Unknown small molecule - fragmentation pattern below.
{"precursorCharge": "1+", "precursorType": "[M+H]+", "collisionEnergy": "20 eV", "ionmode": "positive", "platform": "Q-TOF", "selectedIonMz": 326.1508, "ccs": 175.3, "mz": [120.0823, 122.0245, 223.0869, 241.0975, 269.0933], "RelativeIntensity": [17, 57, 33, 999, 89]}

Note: [M+H]+ assumed; M = 326.1508 - 1.0073 = 325.1435 Da.
Even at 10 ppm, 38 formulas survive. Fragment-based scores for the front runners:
C11H19N9OS +0.6 ppm, 100%
C16H24NO4P -2.4 ppm, 100%
C18H19N3O3 +2.7 ppm, 100%
C17H24ClNO3 -2.9 ppm, 100%
Coverage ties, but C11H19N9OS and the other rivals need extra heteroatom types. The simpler C18H19N3O3 is right (+2.7 ppm; RDBE 11).
Working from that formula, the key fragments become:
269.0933 C15H13N2O3+, loss of C3H7N
241.0975 C14H13N2O2+, loss of C4H7NO
223.0869 C14H11N2O+, loss of C4H9NO2
122.0245 C6H4NO2+, loss of C12H16N2O
Substructure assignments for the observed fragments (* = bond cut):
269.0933 *C(=O)C(Cc1ccccc1)NC(=O)c1cccnc1O
241.0975 *C(Cc1ccccc1)NC(=O)c1cccnc1O
223.0869 *c1ncccc1C(=O)NC(*)Cc1ccccc1
122.0245 *C(=O)c1cccnc1O
The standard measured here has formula C18H19N3O3 and structure O=C(NC(Cc1ccccc1)C(=O)NC1CC1)c1cccnc1O.
